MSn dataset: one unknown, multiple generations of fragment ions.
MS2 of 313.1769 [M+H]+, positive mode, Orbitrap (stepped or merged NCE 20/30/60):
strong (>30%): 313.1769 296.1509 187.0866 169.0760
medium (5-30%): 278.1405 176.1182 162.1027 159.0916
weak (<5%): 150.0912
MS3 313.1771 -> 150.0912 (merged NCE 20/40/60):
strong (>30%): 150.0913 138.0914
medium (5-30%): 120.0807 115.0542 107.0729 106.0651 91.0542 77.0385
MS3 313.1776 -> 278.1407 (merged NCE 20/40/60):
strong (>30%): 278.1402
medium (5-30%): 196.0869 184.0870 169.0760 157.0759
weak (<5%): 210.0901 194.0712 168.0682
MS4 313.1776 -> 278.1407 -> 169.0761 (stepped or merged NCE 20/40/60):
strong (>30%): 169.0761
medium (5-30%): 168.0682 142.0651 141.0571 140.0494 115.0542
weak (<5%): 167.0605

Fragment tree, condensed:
C16H21N6O+ -(H5NO)-> C16H16N5+ -(C5H7N3)-> C11H9N2+
Which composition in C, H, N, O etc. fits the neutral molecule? C16H20N6O. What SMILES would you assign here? NC(=O)c1cnccc1N1CCC(c2nnc3n2CCC3)CC1.
